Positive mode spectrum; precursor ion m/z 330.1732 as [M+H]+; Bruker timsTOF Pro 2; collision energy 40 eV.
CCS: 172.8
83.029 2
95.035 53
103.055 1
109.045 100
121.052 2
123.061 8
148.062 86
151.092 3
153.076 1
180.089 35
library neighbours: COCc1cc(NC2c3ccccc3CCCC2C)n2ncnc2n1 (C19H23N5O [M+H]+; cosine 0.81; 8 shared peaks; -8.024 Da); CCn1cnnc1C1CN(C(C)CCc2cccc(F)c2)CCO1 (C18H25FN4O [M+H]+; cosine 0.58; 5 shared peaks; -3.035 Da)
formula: C17H20FN5O
smiles: COCc1cc(NCC(C)(C)c2ccc(F)cc2)n2ncnc2n1
name: N-[2-(4-fluorophenyl)-2-methylpropyl]-5-(methoxymethyl)-[1,2,4]triazolo[1,5-a]pyrimidin-7-amine
